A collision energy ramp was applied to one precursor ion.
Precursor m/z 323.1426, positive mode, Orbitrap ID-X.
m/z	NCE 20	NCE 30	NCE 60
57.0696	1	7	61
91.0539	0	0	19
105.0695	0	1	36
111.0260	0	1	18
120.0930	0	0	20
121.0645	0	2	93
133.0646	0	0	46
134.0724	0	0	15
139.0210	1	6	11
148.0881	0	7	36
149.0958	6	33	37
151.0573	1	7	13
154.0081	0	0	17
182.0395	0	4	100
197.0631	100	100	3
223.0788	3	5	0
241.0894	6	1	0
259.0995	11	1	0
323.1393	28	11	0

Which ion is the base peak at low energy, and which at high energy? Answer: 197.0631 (C10H13O2S+) and 182.0395 (C9H10O2S+), respectively.
adduct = [M+H]+
formula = C16H22N2O3S
smiles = CCOc1ccc(C(C)(C)C)cc1S(=O)(=O)n1ccc(C)n1
